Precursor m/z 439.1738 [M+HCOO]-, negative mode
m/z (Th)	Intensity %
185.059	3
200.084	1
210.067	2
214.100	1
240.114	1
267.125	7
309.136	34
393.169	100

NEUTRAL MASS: 394.1753
FORMULA: C20H22N6O3
PRECURSOR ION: C21H23N6O5-
FRAGMENTS: 393.169 C20H21N6O3-, 309.136 C17H17N4O2-, 267.125 C15H15N4O-
NEUTRAL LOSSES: CH2O2 (formic acid from the adduct) to 393.169
RDBE: 13
GROUPS: amide, methoxy, benzene ring, pyrrolidine, pyrimidine
SMILES: COc1ccc(-c2nccc(N3CCC(NC(C)=O)(c4nc(C)no4)C3)n2)cc1
INSTRUMENT: Bruker timsTOF Pro 2
COLLISION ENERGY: stepped 20/40/60 eV
CCS: 290.0
